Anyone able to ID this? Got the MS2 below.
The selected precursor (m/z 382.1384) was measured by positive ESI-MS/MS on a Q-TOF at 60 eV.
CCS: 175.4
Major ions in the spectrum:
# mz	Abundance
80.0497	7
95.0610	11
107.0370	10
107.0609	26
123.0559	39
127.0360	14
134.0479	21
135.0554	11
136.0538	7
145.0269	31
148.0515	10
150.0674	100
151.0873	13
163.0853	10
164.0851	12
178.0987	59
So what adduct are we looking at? [M+H]+. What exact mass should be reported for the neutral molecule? 381.1300. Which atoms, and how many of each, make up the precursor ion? C18H19F3N3O3+. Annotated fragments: 145.0269 C7H4F3+; 135.0554 C7H7N2O+; 134.0479 C7H6N2O+; 107.0609 C6H7N2+; 107.0370 C6H5NO+. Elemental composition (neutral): C18H18F3N3O3. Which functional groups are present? amide; benzene ring; pyrimidine; trifluoromethyl. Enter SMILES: CCn1cnc2c(c1=O)CCN(C(=O)COc1cccc(C(F)(F)F)c1)C2.
